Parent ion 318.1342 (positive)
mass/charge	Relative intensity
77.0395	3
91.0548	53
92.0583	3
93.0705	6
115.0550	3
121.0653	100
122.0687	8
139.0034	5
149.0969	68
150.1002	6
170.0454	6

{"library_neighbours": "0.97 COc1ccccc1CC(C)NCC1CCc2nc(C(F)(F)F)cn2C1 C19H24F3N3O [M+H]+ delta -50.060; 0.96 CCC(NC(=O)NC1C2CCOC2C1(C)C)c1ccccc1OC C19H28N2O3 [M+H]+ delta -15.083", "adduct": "[M+H]+", "formula": "C17H19NO5", "smiles": "COc1ccccc1CC(C)N(C)C(=O)c1cc(C(=O)O)co1", "instrument": "Bruker timsTOF Pro 2", "collision_energy": "stepped 20/40/60 eV", "ccs": "167.7"}
